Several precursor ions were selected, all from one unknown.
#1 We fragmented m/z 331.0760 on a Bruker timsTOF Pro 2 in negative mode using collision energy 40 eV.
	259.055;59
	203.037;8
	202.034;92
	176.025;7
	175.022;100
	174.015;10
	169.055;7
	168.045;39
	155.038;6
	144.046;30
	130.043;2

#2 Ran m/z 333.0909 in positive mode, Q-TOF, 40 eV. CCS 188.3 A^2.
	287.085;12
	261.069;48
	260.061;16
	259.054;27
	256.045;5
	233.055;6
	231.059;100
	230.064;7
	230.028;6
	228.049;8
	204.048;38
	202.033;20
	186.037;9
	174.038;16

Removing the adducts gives 332.0833 from 331.0760 as [M-H]-, 332.0836 from 333.0909 as [M+H]+.
- Top-ranked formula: C16H16N2O4S
- Assign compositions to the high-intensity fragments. from the [M-H]- precursor, 259.055 C13H11N2O2S-, 202.034 C11H8NOS-
- Compound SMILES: CNC(=O)c1cnc(C=Cc2cccc(OC(C)C(=O)O)c2)s1
